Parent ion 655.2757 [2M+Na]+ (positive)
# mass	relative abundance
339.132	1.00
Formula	C17H20N2O4
Instrument	Bruker timsTOF Pro 2
Collision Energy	20 eV
Ccs	258.5
